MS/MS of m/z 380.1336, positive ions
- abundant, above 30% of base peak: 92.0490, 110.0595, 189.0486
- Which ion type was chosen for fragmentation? [M+H-H2O]+
- Provide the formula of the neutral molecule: C20H20FN5OS
- Annotated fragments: 92.0490 C6H6N+
- Deduced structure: Cc1cccc(NCC2CCCN2C(=O)c2csc(-c3ncccc3F)n2)n1
- Instrument: Orbitrap ID-X
- Which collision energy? NCE 60
